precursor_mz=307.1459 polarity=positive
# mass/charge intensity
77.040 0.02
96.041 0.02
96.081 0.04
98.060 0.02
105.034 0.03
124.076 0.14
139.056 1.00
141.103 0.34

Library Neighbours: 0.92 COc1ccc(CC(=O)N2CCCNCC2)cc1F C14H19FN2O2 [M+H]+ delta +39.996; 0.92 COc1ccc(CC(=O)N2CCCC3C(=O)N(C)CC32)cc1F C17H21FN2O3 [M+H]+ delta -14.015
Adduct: [M+H]+
Neutral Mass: 306.1380
Formula: C16H19FN2O3
Precursor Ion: C16H20FN2O3+
Fragments: 141.103 C7H13N2O+, 139.056 C8H8FO+, 124.076 C7H10NO+
Smiles: COc1ccc(CC(=O)N2CCCC3C(=O)NCC32)cc1F
Instrument: Bruker timsTOF Pro 2
Collision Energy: 40 eV
Ccs: 174.8
